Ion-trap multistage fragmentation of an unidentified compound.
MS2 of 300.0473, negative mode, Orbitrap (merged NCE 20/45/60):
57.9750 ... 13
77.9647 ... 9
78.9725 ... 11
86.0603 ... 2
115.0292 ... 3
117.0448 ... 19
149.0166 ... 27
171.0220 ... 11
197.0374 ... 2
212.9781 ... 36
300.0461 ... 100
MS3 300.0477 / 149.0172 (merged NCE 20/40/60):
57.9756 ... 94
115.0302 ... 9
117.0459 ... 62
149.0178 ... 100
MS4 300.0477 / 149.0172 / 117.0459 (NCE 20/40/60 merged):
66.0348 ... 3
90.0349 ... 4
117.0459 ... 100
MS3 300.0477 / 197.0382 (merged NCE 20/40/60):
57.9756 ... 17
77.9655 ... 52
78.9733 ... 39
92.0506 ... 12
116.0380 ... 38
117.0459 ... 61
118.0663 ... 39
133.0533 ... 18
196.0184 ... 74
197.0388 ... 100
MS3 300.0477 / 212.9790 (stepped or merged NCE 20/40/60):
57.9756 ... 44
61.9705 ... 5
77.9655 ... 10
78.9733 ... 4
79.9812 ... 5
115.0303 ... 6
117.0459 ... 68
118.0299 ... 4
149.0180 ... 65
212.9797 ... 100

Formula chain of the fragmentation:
C11H14N3O3S2-, minus C4H9NO3S gives C7H5N2S-, minus S gives C7H5N2-
C11H14N3O3S2-, minus C4H9NO gives C7H5N2O2S2-
ADDUCT: [M-H]-
FORMULA: C11H15N3O3S2
SMILES: NS(=O)(=O)c1ccc(NC(=S)N2CCOCC2)cc1
